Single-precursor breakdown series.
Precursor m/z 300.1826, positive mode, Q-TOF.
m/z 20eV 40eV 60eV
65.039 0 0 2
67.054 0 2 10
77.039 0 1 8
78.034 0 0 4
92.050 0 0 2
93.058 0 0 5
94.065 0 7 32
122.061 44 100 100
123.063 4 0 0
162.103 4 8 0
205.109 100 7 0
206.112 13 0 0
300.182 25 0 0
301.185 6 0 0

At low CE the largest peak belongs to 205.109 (C10H13N4O+); by high CE, 122.061 (C7H8NO+) is largest.
Precursor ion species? [M+H]+
For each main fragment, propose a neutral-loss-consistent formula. 205.109 C10H13N4O+, 122.061 C7H8NO+, 94.065 C6H8N+
Predicted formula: C16H21N5O
Annotated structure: Cc1ccc(C(=O)NCc2nnc(C3CC3)n2C2CC2)n1C
